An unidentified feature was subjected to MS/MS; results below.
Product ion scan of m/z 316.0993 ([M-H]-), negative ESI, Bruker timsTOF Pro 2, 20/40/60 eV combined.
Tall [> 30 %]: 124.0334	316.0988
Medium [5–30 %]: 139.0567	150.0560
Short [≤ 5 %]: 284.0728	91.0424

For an [M-H]- ion, the uncharged species has mass 316.0993 + 1.0073 = 317.1066 Da.
Of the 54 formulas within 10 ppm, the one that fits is C17H16FNO4 (+0.8 ppm, RDBE 10).
Top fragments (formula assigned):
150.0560 C8H8NO2-, loss of C9H7FO2
139.0567 C8H8FO-, loss of C9H7NO3
124.0334 C7H5FO-, loss of C10H10NO3
Substructures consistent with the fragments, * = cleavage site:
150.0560 *Nc1ccc(C(=O)OC)cc1
139.0567 *Cc1ccc(OC)c(F)c1
124.0334 *c1ccc(OC)c(F)c1
In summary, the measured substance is C(C(=O)Nc1ccc(C(=O)OC)cc1)c1ccc(OC)c(F)c1, of composition C17H16FNO4.
